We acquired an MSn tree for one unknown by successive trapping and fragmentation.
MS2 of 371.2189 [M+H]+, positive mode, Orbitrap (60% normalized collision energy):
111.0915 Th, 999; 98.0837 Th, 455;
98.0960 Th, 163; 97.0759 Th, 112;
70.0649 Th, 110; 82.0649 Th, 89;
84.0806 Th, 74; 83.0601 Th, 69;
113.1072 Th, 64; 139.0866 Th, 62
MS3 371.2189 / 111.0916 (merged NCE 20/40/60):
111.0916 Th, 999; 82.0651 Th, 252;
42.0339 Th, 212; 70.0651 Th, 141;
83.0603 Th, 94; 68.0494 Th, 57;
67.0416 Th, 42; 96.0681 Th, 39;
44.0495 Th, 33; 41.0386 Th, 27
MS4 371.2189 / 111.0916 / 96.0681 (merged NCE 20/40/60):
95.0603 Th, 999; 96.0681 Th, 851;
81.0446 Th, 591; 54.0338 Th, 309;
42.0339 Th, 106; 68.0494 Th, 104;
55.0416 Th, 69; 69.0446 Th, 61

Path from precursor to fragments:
C19H27N6O2+, minus C13H16N4O2 gives C6H11N2+, minus CH3 gives C5H8N2+
FORMULA: C19H26N6O2
SMILES: C1CCN(C(=O)CN2CCN(Cc3nc(-c4ccccn4)no3)CC2)CC1
